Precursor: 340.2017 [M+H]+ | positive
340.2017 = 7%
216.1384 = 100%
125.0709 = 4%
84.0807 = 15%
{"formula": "C20H25N3O2", "fragments": "216.1384 C14H18NO+, 125.0709 C6H9N2O+, 84.0807 C5H10N+", "diagnostic_ions": "84.0807 = tetrahydropyridinium (piperidine type)", "smiles": "Cc1cc(C)nc(OC2CCCN(C(=O)CCc3ccccc3)C2)n1", "instrument": "Orbitrap ID-X", "collision_energy": "NCE 15"}
